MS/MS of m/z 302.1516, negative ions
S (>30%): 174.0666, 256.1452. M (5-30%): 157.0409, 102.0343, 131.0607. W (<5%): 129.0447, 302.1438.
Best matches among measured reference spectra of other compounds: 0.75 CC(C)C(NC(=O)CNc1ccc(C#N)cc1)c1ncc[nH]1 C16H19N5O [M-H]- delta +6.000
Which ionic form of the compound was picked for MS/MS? [M+HCOO]-
Empirical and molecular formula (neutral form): C15H19N3O
What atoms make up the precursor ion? C16H20N3O3-
Identify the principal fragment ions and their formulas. 256.1452 C15H18N3O-; 174.0666 C9H8N3O-; 157.0409 C9H5N2O-; 131.0607 C8H7N2-; 129.0447 C8H5N2-; 102.0343 C7H4N-
Proposed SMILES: C=CCC(CC)NC(=O)NCc1cccc(C#N)c1
Known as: 1-[(3-cyanophenyl)methyl]-3-(hex-5-en-3-yl)urea
MS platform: Bruker timsTOF Pro 2
Which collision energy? 20/40/60 eV combined
CCS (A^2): 175.7
